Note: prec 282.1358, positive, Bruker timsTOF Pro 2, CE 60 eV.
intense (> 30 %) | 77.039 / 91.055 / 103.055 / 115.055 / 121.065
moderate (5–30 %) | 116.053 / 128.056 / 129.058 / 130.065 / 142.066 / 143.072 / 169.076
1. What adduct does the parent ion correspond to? [M+H]+
2. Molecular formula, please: C15H15N5O
3. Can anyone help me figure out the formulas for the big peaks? 169.076 C11H9N2+, 121.065 C8H9O+, 103.055 C8H7+, 91.055 C7H7+, 77.039 C6H5+
4. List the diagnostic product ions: 91.055 = benzyl/tropylium, 77.039 = phenyl
5. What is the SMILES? n1c(NCc2cccc(CO)c2)cncc1-n1cccn1
